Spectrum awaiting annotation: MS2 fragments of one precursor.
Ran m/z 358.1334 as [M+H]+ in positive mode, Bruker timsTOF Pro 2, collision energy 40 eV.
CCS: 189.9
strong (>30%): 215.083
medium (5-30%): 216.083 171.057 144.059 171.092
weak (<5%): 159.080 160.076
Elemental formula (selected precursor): C17H20N5O2S+
Major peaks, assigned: 215.083 C12H11N2O2+; 171.092 C11H11N2+; 144.059 C5H10N3S+
m/z 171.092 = C11H11N2+
If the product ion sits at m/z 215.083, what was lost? C5H9N3S
So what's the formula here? C17H19N5O2S
Translate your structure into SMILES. Cc1ccc(-c2cc(C(=O)Nc3nnc(C(C)C)s3)[nH]n2)c(O)c1C
